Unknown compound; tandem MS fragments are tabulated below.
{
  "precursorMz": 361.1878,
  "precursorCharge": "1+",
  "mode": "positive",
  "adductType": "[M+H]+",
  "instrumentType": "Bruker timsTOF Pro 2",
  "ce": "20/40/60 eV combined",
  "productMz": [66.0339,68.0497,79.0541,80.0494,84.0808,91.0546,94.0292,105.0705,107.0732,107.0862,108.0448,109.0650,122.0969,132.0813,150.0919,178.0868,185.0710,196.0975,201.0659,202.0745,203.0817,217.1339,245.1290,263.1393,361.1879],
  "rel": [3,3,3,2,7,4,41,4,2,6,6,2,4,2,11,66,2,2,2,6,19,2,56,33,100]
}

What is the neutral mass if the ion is [M+H]+? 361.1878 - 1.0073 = 360.1805 Da.
My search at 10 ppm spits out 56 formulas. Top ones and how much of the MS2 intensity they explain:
C18H24N4O4 +2.1 ppm, 100%
C16H21FN8O -4.8 ppm, 99%
C12H25N8O3P +5.0 ppm, 100%
C11H21FN10O3 +6.4 ppm, 100%
Coverage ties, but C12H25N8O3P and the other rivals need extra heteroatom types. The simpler C18H24N4O4 is right (+2.1 ppm; RDBE 9).
Sub-formulas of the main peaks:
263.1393 C14H19N2O3+, loss of C4H6N2O
245.1290 C14H17N2O2+, loss of C4H8N2O2
203.0817 C11H11N2O2+, loss of C7H14N2O2
202.0745 C11H10N2O2+, loss of C7H15N2O2
178.0868 C10H12NO2+, loss of C8H13N3O2
150.0919 C9H12NO+, loss of C9H13N3O3
122.0969 C8H12N+, loss of C10H13N3O4
108.0448 C6H6NO+, loss of C12H19N3O3
94.0292 C5H4NO+, loss of C13H21N3O3
Annotation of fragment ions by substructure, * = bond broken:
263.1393 *C1CC(O)CN1C(=O)c1cc(O)nc(CC(C)C)c1
203.0817 *CN(*)C(=O)c1cc(O)nc(CC(C)C)c1
178.0868 *C(=O)c1cc(O)nc(CC(C)C)c1
150.0919 *c1cc(O)nc(CC(C)C)c1
Assigned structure CCc1nnc(C2CC(O)CN2C(=O)c2cc(O)nc(CC(C)C)c2)o1; molecular formula C18H24N4O4.
